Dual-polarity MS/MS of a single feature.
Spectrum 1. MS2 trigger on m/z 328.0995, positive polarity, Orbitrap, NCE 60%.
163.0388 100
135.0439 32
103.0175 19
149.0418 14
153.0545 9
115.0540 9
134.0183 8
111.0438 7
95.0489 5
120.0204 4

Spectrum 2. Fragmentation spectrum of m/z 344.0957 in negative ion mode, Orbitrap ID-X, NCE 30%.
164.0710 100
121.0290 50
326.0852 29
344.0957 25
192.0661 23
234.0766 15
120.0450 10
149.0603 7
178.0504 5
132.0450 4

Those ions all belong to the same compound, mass 345.1028 from 328.0995 as [M+H-H2O]+; 345.1030 from 344.0957 as [M-H]-.
{"formula": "C18H19NO4S", "fragments": "from the [M-H]- precursor, 326.0852 C18H16NO3S-; 234.0766 C12H12NO4-; 192.0661 C10H10NO3-; 164.0710 C9H10NO2-; 121.0290 C7H5O2-", "name": "methyl 4-{[(4-hydroxy-4,5,6,7-tetrahydro-1-benzothiophen-4-yl)methyl]carbamoyl}benzoate", "smiles": "COC(=O)c1ccc(C(=O)NCC2(O)CCCc3sccc32)cc1"}
